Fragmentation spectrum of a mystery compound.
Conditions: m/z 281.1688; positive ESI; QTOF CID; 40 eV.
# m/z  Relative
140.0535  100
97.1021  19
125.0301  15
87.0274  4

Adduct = [M+H]+
Neutral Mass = 280.1609
Precursor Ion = C15H25N2OS+
Fragments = 140.0535 C7H10NS+, 125.0301 C6H7NS+, 97.1021 C7H13+
Formula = C15H24N2OS
Rdbe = 5
Groups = amide, thiazole
Smiles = C(C)c1csc(C(C)NC(=O)C2CCC(C)CC2)n1
